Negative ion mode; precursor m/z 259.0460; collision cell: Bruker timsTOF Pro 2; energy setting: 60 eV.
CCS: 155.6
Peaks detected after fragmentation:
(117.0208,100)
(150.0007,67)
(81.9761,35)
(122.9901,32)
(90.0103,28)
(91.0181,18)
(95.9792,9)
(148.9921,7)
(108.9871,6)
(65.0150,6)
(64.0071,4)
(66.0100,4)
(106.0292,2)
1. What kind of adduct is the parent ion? [M-H]-
2. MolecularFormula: C12H9FN4S
3. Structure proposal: Fc1cccc(CSc2ncnc3[nH]cnc23)c1
